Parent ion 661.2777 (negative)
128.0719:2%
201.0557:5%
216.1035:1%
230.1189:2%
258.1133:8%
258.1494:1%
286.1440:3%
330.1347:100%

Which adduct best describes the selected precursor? [2M-H]-
Neutral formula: C18H21NO5
Assigned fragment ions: 330.1347 C18H20NO5-, 286.1440 C17H20NO3-, 258.1133 C15H16NO3-, 201.0557 C12H9O3-
In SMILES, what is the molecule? O=C(O)C1CCCCN1C(=O)C1CC1c1ccc2c(c1)OCCO2
Which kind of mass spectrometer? Bruker timsTOF Pro 2
Collision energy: 20/40/60 eV combined
Collision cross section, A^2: 242.6
